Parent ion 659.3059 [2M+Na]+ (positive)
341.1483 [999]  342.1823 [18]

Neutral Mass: 318.1580
Formula: C17H22N2O4
Fragments: 341.1483 C17H22N2NaO4+
Instrument: Bruker timsTOF Pro 2
Collision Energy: 20 eV
Ccs: 242.9
